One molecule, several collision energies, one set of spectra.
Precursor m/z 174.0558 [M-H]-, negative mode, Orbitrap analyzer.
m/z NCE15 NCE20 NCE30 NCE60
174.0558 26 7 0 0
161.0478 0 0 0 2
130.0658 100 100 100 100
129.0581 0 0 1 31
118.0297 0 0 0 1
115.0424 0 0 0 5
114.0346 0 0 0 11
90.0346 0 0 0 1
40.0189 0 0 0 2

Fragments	130.0658 C9H8N-, 129.0581 C9H7N-, 114.0346 C8H4N-
Formula	C10H9NO2
Smiles	Cc1cccc2cc(C(=O)O)[nH]c12
